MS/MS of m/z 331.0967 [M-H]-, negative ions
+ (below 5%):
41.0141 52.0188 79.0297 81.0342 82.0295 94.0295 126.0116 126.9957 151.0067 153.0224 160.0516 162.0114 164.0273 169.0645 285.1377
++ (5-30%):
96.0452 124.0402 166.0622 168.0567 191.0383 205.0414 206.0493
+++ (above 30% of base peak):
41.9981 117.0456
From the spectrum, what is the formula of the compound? C16H17ClN4O2. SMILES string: Cc1cn(-c2ccc(Cl)cc2)nc1NC(=O)C1CCNC(=O)C1. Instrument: Orbitrap ID-X. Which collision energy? NCE 60%.
